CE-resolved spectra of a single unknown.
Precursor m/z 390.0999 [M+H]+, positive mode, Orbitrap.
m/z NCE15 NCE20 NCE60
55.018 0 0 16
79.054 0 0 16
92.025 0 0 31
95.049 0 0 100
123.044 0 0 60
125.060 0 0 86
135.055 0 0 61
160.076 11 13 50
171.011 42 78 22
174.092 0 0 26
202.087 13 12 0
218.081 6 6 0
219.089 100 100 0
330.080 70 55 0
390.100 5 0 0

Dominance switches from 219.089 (C12H13NO3+) to 95.049 (C6H7O+) across the collision energy range.
Question: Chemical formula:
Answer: C19H19NO6S
Question: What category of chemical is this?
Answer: Indolyl carboxylic acids and derivatives
Question: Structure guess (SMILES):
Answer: COc1ccc(S(=O)(=O)n2cc(CCC(=O)O)c3cc(OC)ccc32)cc1
Question: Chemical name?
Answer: Indeglitazar
